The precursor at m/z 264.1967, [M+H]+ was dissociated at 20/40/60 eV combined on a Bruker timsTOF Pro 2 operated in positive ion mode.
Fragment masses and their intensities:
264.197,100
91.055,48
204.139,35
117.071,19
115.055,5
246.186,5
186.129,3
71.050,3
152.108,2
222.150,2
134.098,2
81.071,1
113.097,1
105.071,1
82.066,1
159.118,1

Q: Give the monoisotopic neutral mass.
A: 263.1885
Q: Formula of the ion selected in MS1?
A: C16H26NO2+
Q: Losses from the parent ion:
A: H2O (water) to 246.186
Q: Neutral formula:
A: C16H25NO2
Q: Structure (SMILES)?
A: CC(C)OC1CC(NCC(O)Cc2ccccc2)C1
Q: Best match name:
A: (2R)-1-phenyl-3-{[3-(propan-2-yloxy)cyclobutyl]amino}propan-2-ol
